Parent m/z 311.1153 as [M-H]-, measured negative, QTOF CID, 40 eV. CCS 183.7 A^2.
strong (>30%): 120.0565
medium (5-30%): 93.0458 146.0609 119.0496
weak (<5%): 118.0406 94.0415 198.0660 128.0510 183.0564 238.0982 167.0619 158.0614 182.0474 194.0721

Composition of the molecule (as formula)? C16H16N4O3. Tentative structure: O=C(O)c1cccc(C(=O)N2CCN(c3cnccn3)CC2)c1.
